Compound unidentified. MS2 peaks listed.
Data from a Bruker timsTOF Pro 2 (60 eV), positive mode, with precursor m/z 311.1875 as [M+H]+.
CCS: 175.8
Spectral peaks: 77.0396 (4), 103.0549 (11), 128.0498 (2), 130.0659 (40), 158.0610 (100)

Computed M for [M+H]+: 311.1875 - 1.0073 = 310.1802
Of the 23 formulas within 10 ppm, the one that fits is C18H22N4O (+2.8 ppm, RDBE 10).
Annotated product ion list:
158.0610 C10H8NO+, loss of C8H15N3
130.0659 C9H8N+, loss of C9H15N3O; indolylmethyl (quinolinium)
77.0396 C6H5+, loss of C12H18N4O; phenyl
Give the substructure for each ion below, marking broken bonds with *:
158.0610 *C(=O)c1c(C)[nH]c2ccccc12
130.0659 *c1c(C)[nH]c2ccccc12
Our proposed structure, Cc1[nH]c2ccccc2c1C(=O)NCC(C)Cn1ccnc1C, matches the formula C18H22N4O.
